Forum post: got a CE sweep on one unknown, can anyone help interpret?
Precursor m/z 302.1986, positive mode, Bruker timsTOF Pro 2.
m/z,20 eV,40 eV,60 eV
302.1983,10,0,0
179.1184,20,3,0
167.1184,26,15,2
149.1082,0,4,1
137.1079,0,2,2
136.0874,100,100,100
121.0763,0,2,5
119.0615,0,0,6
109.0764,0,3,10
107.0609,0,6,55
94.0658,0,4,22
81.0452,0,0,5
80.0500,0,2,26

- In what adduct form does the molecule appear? [M+H]+
- Assign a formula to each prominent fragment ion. 179.1184 C10H15N2O+, 167.1184 C9H15N2O+, 136.0874 C7H10N3+, 107.0609 C6H7N2+, 94.0658 C6H8N+, 80.0500 C5H6N+
- Formula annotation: C16H23N5O
- SMILES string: CCn1cc(C2OCCC2CNc2ncc(C)c(C)n2)cn1
